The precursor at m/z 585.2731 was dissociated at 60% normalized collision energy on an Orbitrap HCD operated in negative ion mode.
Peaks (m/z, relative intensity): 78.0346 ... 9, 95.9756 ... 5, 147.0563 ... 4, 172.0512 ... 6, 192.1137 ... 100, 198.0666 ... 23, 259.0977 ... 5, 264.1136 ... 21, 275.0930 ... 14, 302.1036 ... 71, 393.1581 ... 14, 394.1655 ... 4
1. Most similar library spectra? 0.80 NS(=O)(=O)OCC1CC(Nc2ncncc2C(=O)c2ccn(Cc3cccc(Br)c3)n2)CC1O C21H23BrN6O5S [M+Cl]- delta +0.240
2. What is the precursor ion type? [M-H]-
3. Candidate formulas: C26H35F5N8O2 (+0.1 ppm), C34H34N8O2 (-0.2 ppm), C29H44ClFN2O7 (-3.0 ppm); 226 CHNOPSFCl formulas within 5 ppm
4. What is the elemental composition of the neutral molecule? C34H34N8O2
5. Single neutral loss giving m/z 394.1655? C10H13N3O
6. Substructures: amide; tertiary amine; aniline nitrogen; benzene ring; pyridine; pyrimidine
7. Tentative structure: Cc1ccc(NC(=O)c2ccc(CN(CCN(C)C)C(=O)c3cccnc3)cc2)cc1Nc1nccc(-c2cccnc2)n1
8. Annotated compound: PDGFRalpha kinase inhibitor 1
